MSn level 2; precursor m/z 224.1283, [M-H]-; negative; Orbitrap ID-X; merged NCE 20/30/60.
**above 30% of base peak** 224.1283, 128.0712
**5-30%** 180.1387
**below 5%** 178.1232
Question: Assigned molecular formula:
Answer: C12H19NO3
Question: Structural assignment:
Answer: OC(=O)C1CCCCN1C(=O)C1CCCC1
